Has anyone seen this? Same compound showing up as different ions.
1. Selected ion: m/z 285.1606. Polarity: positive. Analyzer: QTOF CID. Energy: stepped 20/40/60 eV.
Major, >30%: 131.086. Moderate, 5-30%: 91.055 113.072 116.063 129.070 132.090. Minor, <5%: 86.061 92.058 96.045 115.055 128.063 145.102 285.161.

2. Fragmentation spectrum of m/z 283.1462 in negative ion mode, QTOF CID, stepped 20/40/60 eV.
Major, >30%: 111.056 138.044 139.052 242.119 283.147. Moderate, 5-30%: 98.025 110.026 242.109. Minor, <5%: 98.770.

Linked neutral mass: 284.1533 from 285.1606 as [M+H]+, 284.1535 from 283.1462 as [M-H]-
1. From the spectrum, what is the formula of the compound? C17H20N2O2
2. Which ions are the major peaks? from the [M-H]- precursor, 242.119 C15H16NO2-; 242.109 C14H14N2O2-; 139.052 C6H7N2O2-; 138.044 C6H6N2O2-; 111.056 C5H7N2O-
3. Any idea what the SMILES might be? Cc1noc(C)c1NC(=O)CC1CCCc2ccccc21
